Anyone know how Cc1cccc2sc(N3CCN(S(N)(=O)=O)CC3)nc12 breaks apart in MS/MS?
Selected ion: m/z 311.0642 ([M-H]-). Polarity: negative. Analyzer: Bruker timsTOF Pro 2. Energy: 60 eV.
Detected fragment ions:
- BIG PEAKS [30-100%]: 77.965, 162.026, 162.038
- MID-SIZE PEAKS [5-30%]: 78.972, 79.980, 148.022, 163.033, 189.050
